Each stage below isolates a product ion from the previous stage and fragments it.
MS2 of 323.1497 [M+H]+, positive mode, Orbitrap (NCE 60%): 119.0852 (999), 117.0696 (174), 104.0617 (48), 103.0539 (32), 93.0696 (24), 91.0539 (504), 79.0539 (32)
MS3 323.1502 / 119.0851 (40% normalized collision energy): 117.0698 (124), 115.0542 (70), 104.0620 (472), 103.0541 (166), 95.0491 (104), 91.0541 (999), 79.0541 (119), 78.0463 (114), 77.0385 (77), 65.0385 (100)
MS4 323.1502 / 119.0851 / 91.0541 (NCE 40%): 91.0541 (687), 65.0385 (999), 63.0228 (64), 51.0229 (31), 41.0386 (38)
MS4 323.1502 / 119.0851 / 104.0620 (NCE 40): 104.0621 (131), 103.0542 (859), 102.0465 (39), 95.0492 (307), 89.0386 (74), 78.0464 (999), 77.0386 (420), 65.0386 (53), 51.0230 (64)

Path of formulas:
C18H19N4O2+, minus C9H8N4O2 gives C9H11+, minus C2H4 gives C7H7+
C18H19N4O2+, minus C9H8N4O2 gives C9H11+, minus CH3 gives C8H8+
1. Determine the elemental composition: C18H18N4O2
2. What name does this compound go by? N-[(4-ETHYLPHENYL)METHYL]-2-[5-(PYRIDIN-2-YL)-1,3,4-OXADIAZOL-2-YL]ACETAMIDE
3. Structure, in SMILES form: CCc1ccc(CNC(=O)Cc2nnc(-c3ccccn3)o2)cc1
